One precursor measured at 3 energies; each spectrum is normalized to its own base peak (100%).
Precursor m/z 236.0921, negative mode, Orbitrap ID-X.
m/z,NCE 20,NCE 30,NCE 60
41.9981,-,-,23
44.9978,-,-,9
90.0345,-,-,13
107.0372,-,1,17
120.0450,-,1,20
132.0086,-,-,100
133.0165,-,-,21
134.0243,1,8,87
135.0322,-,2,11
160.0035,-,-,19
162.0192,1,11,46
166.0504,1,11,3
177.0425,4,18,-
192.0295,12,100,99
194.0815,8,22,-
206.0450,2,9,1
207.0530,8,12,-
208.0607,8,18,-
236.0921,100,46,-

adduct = [M-H]-
fragments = 208.0607 C10H10NO4-, 207.0530 C10H9NO4-, 194.0815 C10H12NO3-, 192.0295 C9H6NO4-, 177.0425 C9H7NO3-, 166.0504 C8H8NO3-, 162.0192 C8H4NO3-, 135.0322 C7H5NO2-
formula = C12H15NO4
smiles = CCOc1cc(NC(C)=O)ccc1C(=O)OC
name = Ethopabate
